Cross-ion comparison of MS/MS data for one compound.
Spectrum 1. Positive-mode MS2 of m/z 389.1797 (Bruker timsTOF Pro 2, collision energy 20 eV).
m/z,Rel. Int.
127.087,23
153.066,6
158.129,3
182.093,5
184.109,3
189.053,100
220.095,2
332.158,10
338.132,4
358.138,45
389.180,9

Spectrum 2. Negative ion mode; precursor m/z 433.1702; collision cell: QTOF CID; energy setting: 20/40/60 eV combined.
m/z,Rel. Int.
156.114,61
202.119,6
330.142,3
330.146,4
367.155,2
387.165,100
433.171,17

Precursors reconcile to 388.1724 from 389.1797 as [M+H]+, 388.1720 from 433.1702 as [M+HCOO]-.
Q: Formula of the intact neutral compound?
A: C17H23F3N4O3
Q: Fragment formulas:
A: from the [M+HCOO]- precursor, 387.165 C17H22F3N4O3-, 156.114 C7H14N3O-
Q: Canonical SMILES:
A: CNC(=O)NC1CCN(C(=O)NCc2ccc(OC)cc2C(F)(F)F)CC1
